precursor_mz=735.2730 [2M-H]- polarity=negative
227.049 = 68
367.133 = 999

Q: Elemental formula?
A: C17H24N2O5S
Q: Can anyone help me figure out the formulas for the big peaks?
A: 367.133 C17H23N2O5S-, 227.049 C9H11N2O3S-
Q: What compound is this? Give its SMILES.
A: CN(C)C(=O)c1cccc(S(=O)(=O)NCC2CCC(C(=O)O)CC2)c1
Q: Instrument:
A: Bruker timsTOF Pro 2
Q: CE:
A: 40 eV
Q: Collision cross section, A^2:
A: 255.3
